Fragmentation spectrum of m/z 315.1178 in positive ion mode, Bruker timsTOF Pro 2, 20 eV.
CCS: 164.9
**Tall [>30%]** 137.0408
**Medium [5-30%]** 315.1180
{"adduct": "[M+H]+", "candidate_formulas": "C14H19FN2O3S (+1.5 ppm), C13H21ClF2O4 (+2.8 ppm), C15H12F2N6 (+4.4 ppm), C9H22N4O4S2 (+7.2 ppm); 50 CHNOPSFCl formulas within 10 ppm", "formula": "C14H19FN2O3S", "groups": "amide; sulfonamide; benzene ring; piperazine; aryl fluoride", "name": "(2S)-4-(2-fluoro-4-methylbenzoyl)-1-methanesulfonyl-2-methylpiperazine", "smiles": "Cc1ccc(C(=O)N2CCN(S(C)(=O)=O)C(C)C2)c(F)c1"}
